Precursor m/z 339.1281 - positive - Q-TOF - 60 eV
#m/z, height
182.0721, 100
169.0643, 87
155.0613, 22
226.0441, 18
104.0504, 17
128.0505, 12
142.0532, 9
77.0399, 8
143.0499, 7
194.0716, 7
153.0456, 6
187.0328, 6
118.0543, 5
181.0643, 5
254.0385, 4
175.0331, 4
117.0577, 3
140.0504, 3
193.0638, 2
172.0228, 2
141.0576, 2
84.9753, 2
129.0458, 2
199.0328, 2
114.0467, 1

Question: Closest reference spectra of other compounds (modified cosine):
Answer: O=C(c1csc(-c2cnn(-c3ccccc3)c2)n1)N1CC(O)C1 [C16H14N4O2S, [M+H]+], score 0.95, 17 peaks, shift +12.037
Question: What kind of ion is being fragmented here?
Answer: [M+H]+
Question: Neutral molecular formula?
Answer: C18H18N4OS
Question: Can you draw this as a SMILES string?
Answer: O=C(c1csc(-c2cnn(-c3ccccc3)c2)n1)N1CCCCC1
Question: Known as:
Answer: 1-[2-(1-phenyl-1H-pyrazol-4-yl)-1,3-thiazole-4-carbonyl]piperidine
